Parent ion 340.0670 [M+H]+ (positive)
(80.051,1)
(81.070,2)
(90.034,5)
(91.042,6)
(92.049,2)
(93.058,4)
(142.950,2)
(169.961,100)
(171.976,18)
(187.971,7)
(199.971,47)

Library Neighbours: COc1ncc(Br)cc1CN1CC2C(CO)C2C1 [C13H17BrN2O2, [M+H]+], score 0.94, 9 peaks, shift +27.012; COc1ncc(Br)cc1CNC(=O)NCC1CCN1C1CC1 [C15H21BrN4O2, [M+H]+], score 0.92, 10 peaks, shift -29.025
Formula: C14H18BrN3O2
Precursor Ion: C14H19BrN3O2+
Smiles: COc1ncc(Br)cc1CNC(=O)NCC1CC=CC1
Instrument: Bruker timsTOF Pro 2
Collision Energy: 40 eV
Ccs: 173.8
